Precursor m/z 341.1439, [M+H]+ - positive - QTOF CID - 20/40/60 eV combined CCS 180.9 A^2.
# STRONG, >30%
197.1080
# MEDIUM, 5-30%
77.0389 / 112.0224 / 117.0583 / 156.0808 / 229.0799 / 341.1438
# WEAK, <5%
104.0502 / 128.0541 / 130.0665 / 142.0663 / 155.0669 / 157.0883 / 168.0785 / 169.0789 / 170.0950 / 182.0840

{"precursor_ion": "C18H21N4OS+", "diagnostic_ions": "77.0389 = phenyl", "formula": "C18H20N4OS", "rdbe": "11", "groups": "thioether; benzene ring; pyrazole", "smiles": "Cc1nnc(C(C)SCc2nn(-c3ccccc3)c3c2CCC3)o1"}
